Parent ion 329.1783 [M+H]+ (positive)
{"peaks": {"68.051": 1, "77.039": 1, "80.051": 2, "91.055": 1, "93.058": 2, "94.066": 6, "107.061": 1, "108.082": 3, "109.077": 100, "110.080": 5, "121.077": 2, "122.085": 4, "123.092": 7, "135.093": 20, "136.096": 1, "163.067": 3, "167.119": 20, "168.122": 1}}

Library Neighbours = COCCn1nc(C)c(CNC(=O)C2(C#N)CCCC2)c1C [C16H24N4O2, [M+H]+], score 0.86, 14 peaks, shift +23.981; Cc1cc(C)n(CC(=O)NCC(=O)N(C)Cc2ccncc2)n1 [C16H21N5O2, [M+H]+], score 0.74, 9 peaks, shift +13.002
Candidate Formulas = C15H30F2OS2 (+1.2 ppm), C18H21FN4O (+3.3 ppm), C11H29N4O3PS (+3.7 ppm), C15H31ClFO2P (-7.3 ppm); 38 CHNOPSFCl formulas within 10 ppm
Formula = C18H21FN4O
Rdbe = 10
Smiles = n1c(C)c(CNc2ccnc3cc(F)ccc23)c(C)n1CCOC
Name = 7-fluoro-N-{[1-(2-methoxyethyl)-3,5-dimethyl-1H-pyrazol-4-yl]methyl}quinolin-4-amine
Instrument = Bruker timsTOF Pro 2
Collision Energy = 60 eV
Ccs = 183.8
